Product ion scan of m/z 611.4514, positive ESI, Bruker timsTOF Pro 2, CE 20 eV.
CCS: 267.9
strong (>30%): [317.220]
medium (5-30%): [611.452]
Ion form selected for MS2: [2M+Na]+. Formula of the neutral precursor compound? C17H30N2O2. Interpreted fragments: 317.220 C17H30N2NaO2+.
